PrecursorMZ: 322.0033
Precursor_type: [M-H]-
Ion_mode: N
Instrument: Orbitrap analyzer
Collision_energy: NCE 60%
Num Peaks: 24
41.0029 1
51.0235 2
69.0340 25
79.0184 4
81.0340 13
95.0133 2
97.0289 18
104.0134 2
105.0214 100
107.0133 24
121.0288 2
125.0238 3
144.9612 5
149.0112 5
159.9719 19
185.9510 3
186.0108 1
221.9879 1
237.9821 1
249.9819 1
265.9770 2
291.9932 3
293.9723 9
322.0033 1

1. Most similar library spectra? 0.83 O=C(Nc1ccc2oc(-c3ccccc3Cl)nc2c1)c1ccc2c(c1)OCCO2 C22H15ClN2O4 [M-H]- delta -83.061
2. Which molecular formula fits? C15H11Cl2NO3
3. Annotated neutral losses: C2H4 (ethylene) to 293.9723
4. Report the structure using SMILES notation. O=C(Nc1cc(Cl)cc(Cl)c1)c1ccc2c(c1)OCCO2
